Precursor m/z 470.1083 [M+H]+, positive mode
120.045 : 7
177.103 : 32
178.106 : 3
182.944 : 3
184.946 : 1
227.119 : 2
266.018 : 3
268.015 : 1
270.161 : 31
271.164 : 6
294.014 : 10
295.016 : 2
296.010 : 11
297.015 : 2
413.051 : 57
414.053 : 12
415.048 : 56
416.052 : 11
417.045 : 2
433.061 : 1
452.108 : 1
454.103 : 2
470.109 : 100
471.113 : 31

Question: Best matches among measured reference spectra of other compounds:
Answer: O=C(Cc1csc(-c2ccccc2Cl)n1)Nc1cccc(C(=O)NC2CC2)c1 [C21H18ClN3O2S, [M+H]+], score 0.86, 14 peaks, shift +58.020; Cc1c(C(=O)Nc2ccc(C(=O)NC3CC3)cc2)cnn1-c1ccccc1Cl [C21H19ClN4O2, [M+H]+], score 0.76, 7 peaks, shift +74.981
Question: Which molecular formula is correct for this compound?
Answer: C23H24BrN3O3
Question: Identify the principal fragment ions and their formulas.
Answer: 413.051 C20H18BrN2O3+, 294.014 C13H13BrNO2+, 270.161 C16H20N3O+, 177.103 C10H13N2O+, 120.045 C7H6NO+
Question: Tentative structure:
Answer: O=C(NC1CC1)c1cccc(NC(=O)C2CCN(C(=O)c3ccc(Br)cc3)CC2)c1
Question: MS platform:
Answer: Bruker timsTOF Pro 2
Question: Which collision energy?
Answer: 20 eV
Question: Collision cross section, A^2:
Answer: 199.8
